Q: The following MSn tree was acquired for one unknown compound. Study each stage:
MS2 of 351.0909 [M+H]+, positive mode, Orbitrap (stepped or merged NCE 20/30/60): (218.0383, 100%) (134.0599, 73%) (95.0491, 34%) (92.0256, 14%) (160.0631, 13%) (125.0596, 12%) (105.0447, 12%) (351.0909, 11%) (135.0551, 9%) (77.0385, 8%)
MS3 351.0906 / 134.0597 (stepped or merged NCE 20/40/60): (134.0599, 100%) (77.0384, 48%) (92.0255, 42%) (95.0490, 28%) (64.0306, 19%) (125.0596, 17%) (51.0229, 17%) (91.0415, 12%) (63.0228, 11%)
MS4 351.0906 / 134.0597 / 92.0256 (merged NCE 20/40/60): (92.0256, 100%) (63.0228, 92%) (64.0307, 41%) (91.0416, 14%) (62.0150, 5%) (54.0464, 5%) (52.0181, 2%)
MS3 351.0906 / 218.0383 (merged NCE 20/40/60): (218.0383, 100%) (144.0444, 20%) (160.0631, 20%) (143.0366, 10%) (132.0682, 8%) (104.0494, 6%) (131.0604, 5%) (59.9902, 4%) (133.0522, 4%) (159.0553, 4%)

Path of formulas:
C18H15N4O2S+, minus C10H7N3OS gives C8H8NO+, minus C2H4N gives C6H4O+
C18H15N4O2S+, minus C8H7NO gives C10H8N3OS+
Formula	C18H14N4O2S
Name	4-[3-(1-benzofuran-2-yl)-5,6-dihydro[1,2,4]triazolo[3,4-b][1,3,4]thiadiazol-6-yl]phenyl methyl ether
Smiles	N1C(c2ccc(OC)cc2)Sc2nnc(-c3cc4ccccc4o3)n21
